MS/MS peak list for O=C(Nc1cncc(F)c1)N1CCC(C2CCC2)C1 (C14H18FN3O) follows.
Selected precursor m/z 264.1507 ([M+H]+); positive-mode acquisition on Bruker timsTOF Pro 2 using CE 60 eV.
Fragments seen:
peak_mz:76.019 h:5, peak_mz:84.025 h:20, peak_mz:91.030 h:5 id:C5H3N2+, peak_mz:96.025 h:28 id:C5H3FN+, peak_mz:111.036 h:5 id:C5H4FN2+, peak_mz:119.025 h:7 id:C6H3N2O+, peak_mz:139.031 h:100 id:C6H4FN2O+
